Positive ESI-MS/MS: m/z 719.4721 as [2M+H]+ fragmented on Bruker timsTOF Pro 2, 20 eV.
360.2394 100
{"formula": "C19H29N5O2", "fragments": "360.2394 C19H30N5O2+"}
